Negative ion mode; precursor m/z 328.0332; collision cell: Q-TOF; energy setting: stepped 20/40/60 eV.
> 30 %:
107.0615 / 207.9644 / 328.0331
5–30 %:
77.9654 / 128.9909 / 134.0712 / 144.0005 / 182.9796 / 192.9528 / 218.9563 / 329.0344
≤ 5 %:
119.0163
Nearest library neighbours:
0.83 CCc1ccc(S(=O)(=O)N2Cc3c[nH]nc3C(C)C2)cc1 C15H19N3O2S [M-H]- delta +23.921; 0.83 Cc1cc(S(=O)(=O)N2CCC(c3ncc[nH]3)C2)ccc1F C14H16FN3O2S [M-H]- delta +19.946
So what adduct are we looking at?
[M-H]-
What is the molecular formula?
C13H13ClFN3O2S
Ring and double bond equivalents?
8
SMILES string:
CC1CN(S(=O)(=O)c2cc(F)ccc2Cl)Cc2c[nH]nc21
